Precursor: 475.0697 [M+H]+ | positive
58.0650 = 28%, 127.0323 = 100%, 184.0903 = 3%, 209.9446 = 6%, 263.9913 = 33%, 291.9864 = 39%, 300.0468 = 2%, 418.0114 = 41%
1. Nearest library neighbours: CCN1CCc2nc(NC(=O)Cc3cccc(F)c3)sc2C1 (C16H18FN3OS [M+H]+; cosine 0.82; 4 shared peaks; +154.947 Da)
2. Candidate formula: C18H23ClN4O3S3
3. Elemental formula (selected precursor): C18H24ClN4O3S3+
4. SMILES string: CCN1CCc2nc(NC(=O)C3CCN(S(=O)(=O)c4ccc(Cl)s4)CC3)sc2C1
5. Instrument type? Orbitrap ID-X
6. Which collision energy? NCE 30
